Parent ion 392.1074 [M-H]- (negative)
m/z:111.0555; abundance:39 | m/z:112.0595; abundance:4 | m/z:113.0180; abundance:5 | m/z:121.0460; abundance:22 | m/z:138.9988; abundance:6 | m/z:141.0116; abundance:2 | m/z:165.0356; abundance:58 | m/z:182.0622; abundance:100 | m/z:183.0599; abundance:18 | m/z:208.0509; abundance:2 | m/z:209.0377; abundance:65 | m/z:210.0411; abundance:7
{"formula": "C18H20FN3O4S", "name": "3-(4-fluorophenyl)-2-{2-[2-(2-methylpropanamido)-1,3-thiazol-4-yl]acetamido}propanoic acid", "smiles": "c1cc(F)ccc1CC(NC(=O)Cc1csc(NC(=O)C(C)C)n1)C(=O)O", "instrument": "Bruker timsTOF Pro 2", "collision_energy": "40 eV", "ccs": "203.9"}
